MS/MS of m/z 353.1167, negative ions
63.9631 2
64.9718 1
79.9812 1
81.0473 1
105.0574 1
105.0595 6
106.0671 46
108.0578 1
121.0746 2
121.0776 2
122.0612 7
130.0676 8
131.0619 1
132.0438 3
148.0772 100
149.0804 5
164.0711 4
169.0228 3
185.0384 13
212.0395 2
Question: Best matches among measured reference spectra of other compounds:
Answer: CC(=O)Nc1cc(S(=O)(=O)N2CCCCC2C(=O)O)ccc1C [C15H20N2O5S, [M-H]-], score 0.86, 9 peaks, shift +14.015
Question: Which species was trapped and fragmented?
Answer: [M-H]-
Question: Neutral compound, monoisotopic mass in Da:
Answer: 354.1249
Question: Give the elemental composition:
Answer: C16H22N2O5S
Question: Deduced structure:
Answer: CCC1(C(=O)O)CCCN1S(=O)(=O)c1ccc(C)c(NC(C)=O)c1
Question: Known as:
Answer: 1-(3-acetamido-4-methylbenzenesulfonyl)-2-ethylpyrrolidine-2-carboxylic acid
Question: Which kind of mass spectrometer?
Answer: Bruker timsTOF Pro 2
Question: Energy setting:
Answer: 60 eV
Question: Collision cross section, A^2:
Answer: 176.3
